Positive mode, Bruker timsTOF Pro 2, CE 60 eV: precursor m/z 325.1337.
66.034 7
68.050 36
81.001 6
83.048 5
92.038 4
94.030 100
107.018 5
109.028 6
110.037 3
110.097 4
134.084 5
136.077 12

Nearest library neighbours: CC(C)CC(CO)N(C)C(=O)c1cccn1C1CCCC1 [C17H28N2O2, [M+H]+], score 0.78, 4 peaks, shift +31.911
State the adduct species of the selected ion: [M+H]+
State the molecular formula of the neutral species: C14H20N4O3S
Which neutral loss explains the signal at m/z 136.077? C6H11N3O2S
Structure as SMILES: CC(C)n1cccc1C(=O)Nc1ccn(CCS(C)(=O)=O)n1
Identify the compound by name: N-[1-(2-methanesulfonylethyl)-1H-pyrazol-3-yl]-1-(propan-2-yl)-1H-pyrrole-2-carboxamide
